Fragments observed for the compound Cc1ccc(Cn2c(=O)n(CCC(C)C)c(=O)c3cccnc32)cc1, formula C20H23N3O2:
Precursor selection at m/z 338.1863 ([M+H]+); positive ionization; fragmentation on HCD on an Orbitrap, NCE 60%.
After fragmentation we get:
  79.0538[6] "C6H7+"
  103.0538[3] "C8H7+"
  105.0694[100] "C8H9+"
  133.0393[3]
  140.0703[3]
  151.0498[2]
  164.0452[6] "C7H6N3O2+"
